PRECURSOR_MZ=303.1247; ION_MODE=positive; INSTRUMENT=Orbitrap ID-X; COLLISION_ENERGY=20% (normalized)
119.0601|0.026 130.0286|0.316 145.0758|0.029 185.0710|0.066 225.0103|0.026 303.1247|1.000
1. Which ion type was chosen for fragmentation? [M+H]+
2. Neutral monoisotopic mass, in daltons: 302.1168
3. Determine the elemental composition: C18H14N4O
4. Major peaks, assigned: 185.0710 C11H9N2O+; 130.0286 C8H4NO+
5. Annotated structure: n1(C2CN(C(=O)c3cccc(C#N)c3)C2)cnc2ccccc21
